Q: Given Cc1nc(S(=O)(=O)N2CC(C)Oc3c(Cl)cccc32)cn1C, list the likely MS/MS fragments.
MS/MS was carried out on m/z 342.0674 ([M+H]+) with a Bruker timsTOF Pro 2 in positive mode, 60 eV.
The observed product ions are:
strong (>30%): 154.0060
medium (5-30%): 98.9997 114.0105 126.9949 142.0069 146.0606 168.0216
weak (<5%): 118.0292 133.0528 141.0105 147.0672 165.0113 182.0372 183.0445
